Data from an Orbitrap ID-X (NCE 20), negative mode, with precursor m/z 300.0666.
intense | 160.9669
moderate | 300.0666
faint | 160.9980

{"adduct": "[M-H]-", "formula": "C13H17Cl2N3O", "smiles": "c1c(NC(=O)NC2CCCCCC2)cc(Cl)nc1Cl"}
